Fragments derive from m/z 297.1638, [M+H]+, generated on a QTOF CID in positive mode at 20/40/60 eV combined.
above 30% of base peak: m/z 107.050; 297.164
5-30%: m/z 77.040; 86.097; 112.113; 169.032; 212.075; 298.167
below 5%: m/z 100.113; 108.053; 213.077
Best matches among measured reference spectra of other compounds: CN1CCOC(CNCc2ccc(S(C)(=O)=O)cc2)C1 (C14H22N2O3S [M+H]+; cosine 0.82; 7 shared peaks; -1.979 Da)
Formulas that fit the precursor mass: C8H24N8S2 (0.0 ppm), C15H24N2O2S (+2.3 ppm), C13H26FO4P (+4.2 ppm); 23 CHNOPSFCl formulas within 10 ppm
Candidate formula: C15H24N2O2S
Diagnostic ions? 77.040 = phenyl
What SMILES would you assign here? CN1CCN(Cc2ccc(S(C)(=O)=O)cc2)C(C)(C)C1
What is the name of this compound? 1-[(4-methanesulfonylphenyl)methyl]-2,2,4-trimethylpiperazine
